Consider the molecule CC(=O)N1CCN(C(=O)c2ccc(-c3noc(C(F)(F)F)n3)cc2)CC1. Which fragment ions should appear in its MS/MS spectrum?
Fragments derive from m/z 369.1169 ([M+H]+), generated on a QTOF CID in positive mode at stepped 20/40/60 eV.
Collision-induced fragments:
90.0345 3
116.0379 6
144.0330 9
163.0313 2
193.0220 2
213.0282 2
241.0235 100
327.1070 9
369.1177 11
Ion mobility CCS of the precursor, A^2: 190.3
